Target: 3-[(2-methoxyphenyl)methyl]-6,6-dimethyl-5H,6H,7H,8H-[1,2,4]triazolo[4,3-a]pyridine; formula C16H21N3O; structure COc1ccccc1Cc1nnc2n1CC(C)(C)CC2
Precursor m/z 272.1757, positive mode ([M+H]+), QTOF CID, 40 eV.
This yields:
strong (>30%): 164.119 [C9H14N3+] 189.091 [C10H11N3O+] 242.130 [C14H16N3O+] 272.177 [C16H22N3O+]
medium (5-30%): 91.056 [C7H7+] 96.057 [C4H6N3+] 108.057 [C5H6N3+] 121.066 [C8H9O+] 148.088 [C8H10N3+] 201.090 [C11H11N3O+] 202.098 [C11H12N3O+] 203.106 [C11H13N3O+] 216.114 [C12H14N3O+] 228.114 [C13H14N3O+] 240.151 [C15H18N3+] 257.153 [C15H19N3O+]
Collision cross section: 163.6
